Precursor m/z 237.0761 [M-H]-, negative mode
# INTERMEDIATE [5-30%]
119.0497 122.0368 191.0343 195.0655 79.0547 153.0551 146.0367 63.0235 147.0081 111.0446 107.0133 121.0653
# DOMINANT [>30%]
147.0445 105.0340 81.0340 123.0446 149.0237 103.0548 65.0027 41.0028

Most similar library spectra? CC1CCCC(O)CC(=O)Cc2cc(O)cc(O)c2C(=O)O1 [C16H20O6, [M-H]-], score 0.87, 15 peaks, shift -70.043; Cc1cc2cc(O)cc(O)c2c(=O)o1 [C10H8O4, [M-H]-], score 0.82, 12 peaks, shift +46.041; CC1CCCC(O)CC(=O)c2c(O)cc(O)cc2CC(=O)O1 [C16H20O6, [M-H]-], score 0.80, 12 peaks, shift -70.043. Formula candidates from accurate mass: C7H15ClN4O3 (+0.5 ppm), C6H15N4O4P (+1.2 ppm), C10H16F2O2S (-2.2 ppm), C13H15FOS (+2.6 ppm), C12H14O5 (-3.1 ppm); 6 CHNOPSFCl formulas within 5 ppm. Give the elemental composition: C12H14O5. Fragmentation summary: 149.0237 C8H5O3-; 147.0445 C9H7O2-; 123.0446 C7H7O2-; 105.0340 C7H5O-; 81.0340 C5H5O-. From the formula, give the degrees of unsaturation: 6. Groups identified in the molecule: ester; ketone; phenol; benzene ring. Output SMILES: O=C(Cc1cc(O)cc(O)c1C(C)=O)OCC. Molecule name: Curvulin. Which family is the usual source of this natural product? Pleosporaceae. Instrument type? Orbitrap ID-X. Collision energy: NCE 60%.
